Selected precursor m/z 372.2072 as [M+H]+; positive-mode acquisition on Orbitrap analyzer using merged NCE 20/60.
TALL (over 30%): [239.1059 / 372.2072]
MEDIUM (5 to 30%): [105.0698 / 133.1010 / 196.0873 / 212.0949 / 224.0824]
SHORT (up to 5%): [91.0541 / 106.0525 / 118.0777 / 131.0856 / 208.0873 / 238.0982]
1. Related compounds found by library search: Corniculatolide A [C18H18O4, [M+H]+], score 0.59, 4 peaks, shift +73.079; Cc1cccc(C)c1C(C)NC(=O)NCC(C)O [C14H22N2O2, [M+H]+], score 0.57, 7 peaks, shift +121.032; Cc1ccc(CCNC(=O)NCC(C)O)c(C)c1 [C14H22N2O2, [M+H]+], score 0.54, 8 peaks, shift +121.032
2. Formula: C24H25N3O
3. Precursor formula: C24H26N3O+
4. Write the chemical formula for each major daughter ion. 239.1059 C14H13N3O+; 224.0824 C13H10N3O+; 196.0873 C12H10N3+; 133.1010 C10H13+; 105.0698 C8H9+
5. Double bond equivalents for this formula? 14
6. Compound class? Benzimidazoles / Phenylbenzimidazoles
7. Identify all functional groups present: methoxy; aniline nitrogen; benzene ring; imidazole
8. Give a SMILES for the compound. COc1ccc(-n2cnc3cc(NCc4ccc(C(C)C)cc4)ccc32)cc1
